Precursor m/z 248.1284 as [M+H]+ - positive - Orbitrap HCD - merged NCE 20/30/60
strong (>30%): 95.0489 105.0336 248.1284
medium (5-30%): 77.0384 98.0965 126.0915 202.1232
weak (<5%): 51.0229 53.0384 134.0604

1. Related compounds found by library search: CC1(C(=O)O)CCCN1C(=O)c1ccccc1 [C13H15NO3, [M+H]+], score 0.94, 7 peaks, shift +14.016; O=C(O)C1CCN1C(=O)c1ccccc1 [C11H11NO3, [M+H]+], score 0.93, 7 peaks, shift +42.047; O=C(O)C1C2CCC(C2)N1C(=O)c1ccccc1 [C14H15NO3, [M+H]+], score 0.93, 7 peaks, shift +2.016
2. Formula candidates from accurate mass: C14H17NO3 (+1.1 ppm), C7H17N7OS (-1.6 ppm), C12H19F2NS (+2.0 ppm), C11H18FNO4 (-3.5 ppm), C9H18ClN5O (+4.6 ppm)
3. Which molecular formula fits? C14H17NO3
4. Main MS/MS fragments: 202.1232 C13H16NO+, 105.0336 C7H5O+, 95.0489 C6H7O+
5. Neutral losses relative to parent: CH2O2 (formic acid (or H2O + CO)) to 202.1232
6. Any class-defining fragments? 105.0336 = benzoyl, 77.0384 = phenyl
7. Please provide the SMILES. C1CN(C(=O)c2ccccc2)CCC1(C)C(=O)O
